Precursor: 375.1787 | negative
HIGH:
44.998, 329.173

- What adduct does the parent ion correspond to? [M+HCOO]-
- What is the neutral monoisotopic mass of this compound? 330.1804
- Formula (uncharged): C16H22N6O2
- Which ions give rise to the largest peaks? 329.173 C16H21N6O2-
- Elucidated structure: n1cccnc1-n1cc(NC(=O)N2CCC(C)(COC)CC2)cn1
- MS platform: Orbitrap ID-X
- Which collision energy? 20% (normalized)
